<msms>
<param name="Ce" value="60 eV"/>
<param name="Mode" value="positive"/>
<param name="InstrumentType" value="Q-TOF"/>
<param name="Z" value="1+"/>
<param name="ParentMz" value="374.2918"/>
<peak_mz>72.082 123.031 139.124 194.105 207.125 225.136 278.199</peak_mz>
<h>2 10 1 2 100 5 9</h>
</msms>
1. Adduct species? [M+H]+
2. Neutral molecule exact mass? 373.2842
3. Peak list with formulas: 278.199 C14H24N5O+; 207.125 C10H15N4O+
4. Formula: C21H35N5O
5. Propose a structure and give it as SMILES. CCC1(C)CCN(c2nnc(C(=O)N3CCCC3)n2CC2CCC(C)C2)C1
